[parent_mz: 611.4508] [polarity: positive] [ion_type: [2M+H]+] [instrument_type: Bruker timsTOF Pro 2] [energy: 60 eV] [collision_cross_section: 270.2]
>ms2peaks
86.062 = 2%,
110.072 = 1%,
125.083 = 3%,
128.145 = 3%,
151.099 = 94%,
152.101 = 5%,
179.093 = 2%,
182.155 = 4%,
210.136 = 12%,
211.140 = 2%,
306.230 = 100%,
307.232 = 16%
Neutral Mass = 305.2216
Formula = C16H27N5O
Smiles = Cc1nnc2n1CC(C(=O)N(C)C1CCCCCC1)N(C)C2
